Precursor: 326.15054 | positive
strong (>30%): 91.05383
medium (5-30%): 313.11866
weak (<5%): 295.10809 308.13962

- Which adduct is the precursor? [M+H]+
- Formula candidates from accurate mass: C11H19N9OS (-0.2 ppm), C12H25Cl2N5O (-1.1 ppm), C18H19N3O3 (+1.9 ppm), C15H26ClF2NS (-3.0 ppm), C14H23F3NO2P (+4.3 ppm); 17 CHNOPSFCl formulas within 5 ppm
- Give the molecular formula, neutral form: C18H19N3O3
- Fragment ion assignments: 91.05383 C7H7+
- Structurally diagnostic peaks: 91.05383 = benzyl/tropylium
- Which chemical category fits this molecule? Pyridines and derivatives / Pyridinecarboxylic acids and derivatives
- Translate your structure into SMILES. CNC(=O)c1cc(C(=O)NC2CC2)cn(Cc2ccccc2)c1=O
- Which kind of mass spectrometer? Orbitrap ID-X
- Which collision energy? NCE 30
